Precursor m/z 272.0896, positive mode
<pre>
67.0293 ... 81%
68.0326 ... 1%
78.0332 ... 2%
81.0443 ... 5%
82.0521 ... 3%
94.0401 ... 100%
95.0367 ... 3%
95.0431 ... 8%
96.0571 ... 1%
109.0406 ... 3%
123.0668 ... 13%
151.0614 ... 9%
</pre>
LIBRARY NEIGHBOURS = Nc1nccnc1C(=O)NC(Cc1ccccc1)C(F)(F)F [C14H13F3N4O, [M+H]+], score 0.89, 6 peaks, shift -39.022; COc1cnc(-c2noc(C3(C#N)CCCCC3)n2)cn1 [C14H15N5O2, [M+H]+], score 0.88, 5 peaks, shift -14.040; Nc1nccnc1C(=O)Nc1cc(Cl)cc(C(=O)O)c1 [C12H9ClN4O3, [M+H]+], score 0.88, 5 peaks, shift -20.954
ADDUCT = [M+H]+
NEUTRAL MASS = 271.0818
CANDIDATE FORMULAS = C9H18ClNO6 (+0.2 ppm), C8H18NO7P (+0.9 ppm), C11H9N7O2 (+2.0 ppm), C11H17N3OS2 (+3.8 ppm), C9H19FNO3PS (+5.9 ppm); 28 CHNOPSFCl formulas within 10 ppm
FORMULA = C11H9N7O2
FRAGMENTS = 151.0614 C6H7N4O+, 123.0668 C5H7N4+, 95.0367 C3H3N4+, 94.0401 C4H4N3+, 81.0443 C4H5N2+
NAME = 3-amino-N-[5-(furan-2-yl)-4H-1,2,4-triazol-3-yl]pyrazine-2-carboxamide
SMILES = Nc1nccnc1C(=O)Nc1nnc(-c2ccco2)[nH]1
INSTRUMENT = Bruker timsTOF Pro 2
COLLISION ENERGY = 60 eV
CCS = 157.7
